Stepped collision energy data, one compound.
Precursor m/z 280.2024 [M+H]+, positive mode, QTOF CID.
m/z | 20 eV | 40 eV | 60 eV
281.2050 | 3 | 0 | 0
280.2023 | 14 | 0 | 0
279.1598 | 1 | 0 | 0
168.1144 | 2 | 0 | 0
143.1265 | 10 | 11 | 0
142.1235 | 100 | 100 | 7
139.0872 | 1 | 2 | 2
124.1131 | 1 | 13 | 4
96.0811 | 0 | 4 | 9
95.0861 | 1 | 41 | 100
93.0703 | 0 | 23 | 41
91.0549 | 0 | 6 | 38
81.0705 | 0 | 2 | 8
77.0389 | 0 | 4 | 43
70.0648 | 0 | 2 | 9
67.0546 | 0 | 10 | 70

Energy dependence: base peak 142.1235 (C8H16NO+) at low CE -> 95.0861 (C7H11+) at high CE.
FRAGMENTS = 142.1235 C8H16NO+; 124.1131 C8H14N+; 95.0861 C7H11+; 93.0703 C7H9+; 91.0549 C7H7+; 77.0389 C6H5+; 67.0546 C5H7+
FORMULA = C15H25N3O2
SMILES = OCC1CCCCC1NCc1nc(C2CCCC2)no1
